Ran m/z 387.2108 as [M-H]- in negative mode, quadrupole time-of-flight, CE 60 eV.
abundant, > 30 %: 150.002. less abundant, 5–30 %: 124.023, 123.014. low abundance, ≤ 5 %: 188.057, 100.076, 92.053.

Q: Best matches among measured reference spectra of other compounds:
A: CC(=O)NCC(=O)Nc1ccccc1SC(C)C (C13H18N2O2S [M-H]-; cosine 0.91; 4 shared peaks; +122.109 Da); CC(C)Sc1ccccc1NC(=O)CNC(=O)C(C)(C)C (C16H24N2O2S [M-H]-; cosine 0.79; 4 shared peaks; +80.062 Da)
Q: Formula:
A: C22H32N2O2S
Q: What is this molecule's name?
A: N-[2-(cyclopentylsulfanyl)phenyl]-1-(2,2-dimethylpropanoyl)piperidine-4-carboxamide
Q: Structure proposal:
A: CC(C)(C)C(=O)N1CCC(C(=O)Nc2ccccc2SC2CCCC2)CC1
